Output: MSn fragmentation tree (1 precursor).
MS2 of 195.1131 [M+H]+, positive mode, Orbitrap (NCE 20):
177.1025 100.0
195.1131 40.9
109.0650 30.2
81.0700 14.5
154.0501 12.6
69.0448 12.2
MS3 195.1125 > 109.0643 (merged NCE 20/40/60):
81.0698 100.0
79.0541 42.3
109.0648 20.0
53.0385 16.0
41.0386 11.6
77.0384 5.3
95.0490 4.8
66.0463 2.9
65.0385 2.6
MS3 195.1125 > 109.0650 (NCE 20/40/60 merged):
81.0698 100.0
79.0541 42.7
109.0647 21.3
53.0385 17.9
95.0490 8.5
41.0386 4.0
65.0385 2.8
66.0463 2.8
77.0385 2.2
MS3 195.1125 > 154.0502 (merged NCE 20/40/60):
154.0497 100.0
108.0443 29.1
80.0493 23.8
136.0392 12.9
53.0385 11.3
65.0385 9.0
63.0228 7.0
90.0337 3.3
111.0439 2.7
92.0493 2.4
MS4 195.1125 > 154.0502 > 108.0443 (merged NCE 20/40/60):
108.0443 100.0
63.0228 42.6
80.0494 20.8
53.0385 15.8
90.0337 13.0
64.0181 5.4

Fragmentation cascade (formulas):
C10H15N2O2+ -(C3H6N2O)-> C7H9O+
C10H15N2O2+ -(C3H6N2O)-> C7H9O+
{"formula": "C10H14N2O2", "smiles": "O=C(O)C1CCCCC1n1cccn1"}
